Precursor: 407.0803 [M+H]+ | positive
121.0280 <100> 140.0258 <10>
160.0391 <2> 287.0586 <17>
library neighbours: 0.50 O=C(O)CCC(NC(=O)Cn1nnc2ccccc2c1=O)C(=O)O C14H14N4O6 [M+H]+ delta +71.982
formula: C22H15ClN2O4
fragments: 287.0586 C15H12ClN2O2+, 140.0258 C7H7ClN+, 121.0280 C7H5O2+
smiles: O=C(Nc1ccc(Cl)cc1CN1C(=O)c2ccccc2C1=O)c1ccccc1O
name: CPPHA
instrument: Orbitrap ID-X
collision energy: 20% (normalized)
